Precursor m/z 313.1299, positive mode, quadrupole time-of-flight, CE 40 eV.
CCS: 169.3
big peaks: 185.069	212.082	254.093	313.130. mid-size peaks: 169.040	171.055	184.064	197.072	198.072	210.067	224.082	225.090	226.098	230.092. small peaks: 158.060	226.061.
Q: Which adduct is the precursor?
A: [M+H]+
Q: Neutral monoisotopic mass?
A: 312.1222
Q: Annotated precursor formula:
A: C16H17N4O3+
Q: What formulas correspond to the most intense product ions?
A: 254.093 C14H12N3O2+, 230.092 C12H12N3O2+, 226.098 C13H12N3O+, 212.082 C12H10N3O+, 210.067 C12H8N3O+, 197.072 C12H9N2O+, 171.055 C10H7N2O+, 169.040 C10H5N2O+
Q: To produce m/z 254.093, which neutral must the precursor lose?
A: C2H5NO
Q: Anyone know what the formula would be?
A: C16H16N4O3
Q: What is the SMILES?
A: NC(=O)CC1COCCN1c1ncnc2c1oc1ccccc12
